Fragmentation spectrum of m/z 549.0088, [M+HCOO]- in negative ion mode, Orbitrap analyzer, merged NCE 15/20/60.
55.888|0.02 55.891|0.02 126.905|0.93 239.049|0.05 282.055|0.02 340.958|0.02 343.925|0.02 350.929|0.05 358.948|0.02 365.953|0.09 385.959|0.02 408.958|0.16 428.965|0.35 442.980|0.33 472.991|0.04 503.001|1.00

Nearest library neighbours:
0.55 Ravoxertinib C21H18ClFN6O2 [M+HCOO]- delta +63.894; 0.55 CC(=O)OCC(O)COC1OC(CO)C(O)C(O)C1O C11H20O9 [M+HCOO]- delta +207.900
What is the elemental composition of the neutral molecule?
C17H15F2IN4O4
Annotate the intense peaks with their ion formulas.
503.001 C17H14F2IN4O4-, 126.905 I-
Losses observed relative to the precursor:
CH2O2 (formic acid from the adduct) to 503.001
Anything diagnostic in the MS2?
126.905 = iodide
Enter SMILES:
Ic1ccc(Nc2c(F)c(=O)n(C)c3ncn(CC(O)CO)c(=O)c23)c(F)c1
